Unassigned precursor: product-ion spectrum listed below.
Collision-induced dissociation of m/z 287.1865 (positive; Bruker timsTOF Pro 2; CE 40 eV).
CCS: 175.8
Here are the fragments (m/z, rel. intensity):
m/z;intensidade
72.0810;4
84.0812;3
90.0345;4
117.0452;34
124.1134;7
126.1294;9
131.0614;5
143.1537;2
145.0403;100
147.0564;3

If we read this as [M+H]+, the neutral should be 287.1865 - 1.0073 = 286.1792 Da.
How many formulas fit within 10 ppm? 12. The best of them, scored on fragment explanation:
C16H22N4O -0.5 ppm, 100%
C11H22F4N4 +4.1 ppm, 71%
C9H19FN10 +4.9 ppm, 77%
Assigned: C16H22N4O; ppm error -0.5; rings + double bonds 8.
Fragments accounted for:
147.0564 C8H7N2O+, loss of C8H16N2
145.0403 C8H5N2O+, loss of C8H18N2
126.1294 C8H16N+, loss of C8H7N3O
124.1134 C8H14N+, loss of C8H9N3O
117.0452 C7H5N2+, loss of C9H18N2O
72.0810 C4H10N+, loss of C12H13N3O
Interpreted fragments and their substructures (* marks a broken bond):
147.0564 *C(=O)c1cccc2[nH]ncc12
145.0403 *C(=O)c1cccc2[nH]ncc12
126.1294 *CC1CCCN(CC)C1
124.1134 *CC1CCCN(CC)C1
Match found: C16H22N4O / CCN1CCCC(CNC(=O)c2cccc3[nH]ncc23)C1
